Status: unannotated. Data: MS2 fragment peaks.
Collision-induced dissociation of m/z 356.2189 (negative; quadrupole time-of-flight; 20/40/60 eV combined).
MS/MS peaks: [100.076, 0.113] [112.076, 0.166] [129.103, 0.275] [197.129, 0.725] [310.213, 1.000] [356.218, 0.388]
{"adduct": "[M+HCOO]-", "neutral_mass": "311.2209", "precursor_ion": "C17H30N3O5-", "neutral_losses": "CH2O2 (formic acid from the adduct) to 310.213", "formula": "C16H29N3O3", "smiles": "CCCNC(=O)CCNC(=O)NC1CCCC12CCOCC2", "name": "3-[({8-oxaspiro[4.5]decan-1-yl}carbamoyl)amino]-N-propylpropanamide"}
